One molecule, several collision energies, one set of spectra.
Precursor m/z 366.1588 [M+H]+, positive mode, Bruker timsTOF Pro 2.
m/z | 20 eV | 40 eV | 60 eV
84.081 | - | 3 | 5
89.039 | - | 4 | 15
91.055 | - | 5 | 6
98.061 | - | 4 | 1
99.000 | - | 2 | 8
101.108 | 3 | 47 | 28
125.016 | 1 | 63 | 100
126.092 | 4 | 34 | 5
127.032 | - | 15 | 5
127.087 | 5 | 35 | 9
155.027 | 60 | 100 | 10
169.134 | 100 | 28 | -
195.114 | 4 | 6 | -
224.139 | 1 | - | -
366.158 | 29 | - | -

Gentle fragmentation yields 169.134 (C9H17N2O+) as the main ion, while stronger fragmentation makes 125.016 (C7H6Cl+) the main ion.
Annotated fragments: 169.134 C9H17N2O+; 155.027 C8H8ClO+; 127.087 C6H11N2O+; 127.032 C7H8Cl+; 126.092 C7H12NO+; 125.016 C7H6Cl+; 101.108 C5H13N2+; 89.039 C7H5+. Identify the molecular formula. C18H24ClN3O3. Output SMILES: COc1ccc(Cl)cc1CNC(=O)N1CCCN(C(=O)C2CC2)CC1.
